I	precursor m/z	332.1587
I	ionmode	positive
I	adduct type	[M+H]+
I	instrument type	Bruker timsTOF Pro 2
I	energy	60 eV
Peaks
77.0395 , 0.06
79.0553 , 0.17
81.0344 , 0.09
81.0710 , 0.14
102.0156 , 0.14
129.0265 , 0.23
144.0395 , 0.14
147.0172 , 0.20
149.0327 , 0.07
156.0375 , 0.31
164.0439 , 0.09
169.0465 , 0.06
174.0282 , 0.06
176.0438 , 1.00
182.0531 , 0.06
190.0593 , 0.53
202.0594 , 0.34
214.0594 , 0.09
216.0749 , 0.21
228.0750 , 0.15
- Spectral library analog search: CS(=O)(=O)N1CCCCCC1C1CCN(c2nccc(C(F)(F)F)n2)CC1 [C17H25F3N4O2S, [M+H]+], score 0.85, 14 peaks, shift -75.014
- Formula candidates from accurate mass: C10H26FN5O2S2 (+0.7 ppm), C15H20F3N3O2 (+2.0 ppm), C9H25N5O6S (-3.4 ppm), C10H21N9O2S (-7.5 ppm), C11H27Cl2N5O2 (-8.3 ppm); 43 CHNOPSFCl formulas within 10 ppm
- What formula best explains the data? C15H20F3N3O2
- Peak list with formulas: 202.0594 C8H7F3N3+, 190.0593 C7H7F3N3+, 176.0438 C6H5F3N3+
- Neutral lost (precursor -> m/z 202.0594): C7H14O2
- RDB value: 6
- Proposed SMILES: CC(C)OC(=O)CC1CCCN(c2nccc(C(F)(F)F)n2)C1
